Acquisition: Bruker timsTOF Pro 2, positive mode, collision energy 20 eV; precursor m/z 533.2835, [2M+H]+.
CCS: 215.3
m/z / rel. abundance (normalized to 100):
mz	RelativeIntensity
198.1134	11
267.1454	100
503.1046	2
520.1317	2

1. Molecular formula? C12H18N4O3
2. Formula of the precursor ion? C24H37N8O6+
3. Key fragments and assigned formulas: 267.1454 C12H19N4O3+; 198.1134 C10H16NO3+
4. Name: (2R)-1-[4-(1H-1,2,4-triazol-1-yl)butanoyl]piperidine-2-carboxylic acid
5. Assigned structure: O=C(O)C1CCCCN1C(=O)CCCn1cncn1
